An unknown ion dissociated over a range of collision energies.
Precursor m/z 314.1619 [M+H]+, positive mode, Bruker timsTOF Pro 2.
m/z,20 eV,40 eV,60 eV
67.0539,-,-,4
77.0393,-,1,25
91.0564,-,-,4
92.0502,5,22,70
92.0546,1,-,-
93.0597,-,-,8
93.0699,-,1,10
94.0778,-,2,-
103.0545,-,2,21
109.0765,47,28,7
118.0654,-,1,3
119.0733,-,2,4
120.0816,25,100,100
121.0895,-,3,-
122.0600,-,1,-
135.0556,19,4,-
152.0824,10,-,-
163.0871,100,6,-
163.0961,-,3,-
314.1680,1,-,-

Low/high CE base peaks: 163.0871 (C9H11N2O+) / 120.0816 (C8H10N+).
Which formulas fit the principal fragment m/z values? 163.0871 C9H11N2O+; 135.0556 C7H7N2O+; 120.0816 C8H10N+; 109.0765 C6H9N2+; 103.0545 C8H7+; 92.0502 C6H6N+; 77.0393 C6H5+. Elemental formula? C16H19N5O2. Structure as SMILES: CC(NC(=O)NCc1ccccn1)c1ccc(NC(N)=O)cc1.
